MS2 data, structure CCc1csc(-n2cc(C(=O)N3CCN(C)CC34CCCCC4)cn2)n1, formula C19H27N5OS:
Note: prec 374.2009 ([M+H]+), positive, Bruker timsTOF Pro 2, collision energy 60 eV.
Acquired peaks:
85.0110   0.02
95.0860   0.02 C7H11+
111.0562   0.02 C5H7N2O+
139.0333   0.03
151.0334   0.12
154.0443   0.04
161.0827   0.02 C8H9N4+
178.0445   0.11 C8H8N3S+
179.0281   1.00
206.0393   0.20 C9H8N3OS+
222.0703   0.13
249.0814   0.06 C11H13N4OS+
CCS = 197.0
